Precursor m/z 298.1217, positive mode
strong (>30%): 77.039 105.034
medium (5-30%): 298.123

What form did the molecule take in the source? [M+H]+. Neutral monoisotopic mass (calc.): 297.1147. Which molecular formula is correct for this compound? C13H19N3O3S. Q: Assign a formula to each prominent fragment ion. 105.034 C7H5O+, 77.039 C6H5+. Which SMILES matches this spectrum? CN(C)S(=O)(=O)N1CCN(C(=O)c2ccccc2)CC1. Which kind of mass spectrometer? Bruker timsTOF Pro 2. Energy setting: 20/40/60 eV combined. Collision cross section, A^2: 163.8.
